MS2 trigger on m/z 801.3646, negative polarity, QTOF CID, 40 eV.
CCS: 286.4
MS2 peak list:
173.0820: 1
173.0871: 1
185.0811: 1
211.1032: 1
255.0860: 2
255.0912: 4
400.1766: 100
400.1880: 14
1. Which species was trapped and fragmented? [2M-H]-
2. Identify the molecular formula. C23H23N5O2
3. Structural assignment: c1c(N2CC(C(=O)Nc3[nH]nc(-c4ccncc4)c3C)CC2=O)ccc2c1CCC2
